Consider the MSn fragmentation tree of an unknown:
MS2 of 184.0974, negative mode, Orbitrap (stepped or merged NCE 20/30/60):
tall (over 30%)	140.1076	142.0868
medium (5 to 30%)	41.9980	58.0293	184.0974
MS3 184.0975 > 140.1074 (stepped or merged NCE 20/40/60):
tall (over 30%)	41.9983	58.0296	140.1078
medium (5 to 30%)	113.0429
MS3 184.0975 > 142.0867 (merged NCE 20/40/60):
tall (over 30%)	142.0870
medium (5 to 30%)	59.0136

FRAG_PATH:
C9H14NO3- -(CO2)-> C8H14NO-
C9H14NO3- -(C2H2O)-> C7H12NO2-
Adduct: [M-H]-
Formula: C9H15NO3
Smiles: CC(=O)N1CCCCC1CC(=O)O
Name: 1-Acetyl-2-piperidineacetic Acid
